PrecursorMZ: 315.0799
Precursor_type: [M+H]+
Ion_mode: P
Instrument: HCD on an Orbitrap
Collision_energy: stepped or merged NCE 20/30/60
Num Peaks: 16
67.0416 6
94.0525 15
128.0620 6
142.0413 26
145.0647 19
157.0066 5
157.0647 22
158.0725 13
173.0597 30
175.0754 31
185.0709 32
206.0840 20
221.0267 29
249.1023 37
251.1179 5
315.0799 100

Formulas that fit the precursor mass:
C16H14N2O3S (+0.4 ppm), C8H16ClFN6O2S (-0.6 ppm), C16H12ClFN4 (-2.6 ppm), C13H15FN2O4S (-3.3 ppm), C9H17ClFN4O3P (+4.9 ppm); 36 CHNOPSFCl formulas within 5 ppm
Identify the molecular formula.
C16H14N2O3S
Compound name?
6-methoxy-N-(2-pyridinyl)-2-naphthalenesulfonamide
Best-matching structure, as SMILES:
COc1ccc2cc(S(=O)(=O)Nc3ccccn3)ccc2c1
